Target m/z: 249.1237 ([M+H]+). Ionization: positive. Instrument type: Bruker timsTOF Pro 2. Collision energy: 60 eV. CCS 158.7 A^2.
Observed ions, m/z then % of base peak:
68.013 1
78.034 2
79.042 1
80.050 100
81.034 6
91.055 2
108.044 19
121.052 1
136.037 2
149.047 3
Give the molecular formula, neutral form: C13H16N2O3. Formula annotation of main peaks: 108.044 C6H6NO+; 80.050 C5H6N+. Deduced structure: CCC(=O)Nc1ccc(O)c(C(=O)NC2CC2)c1.
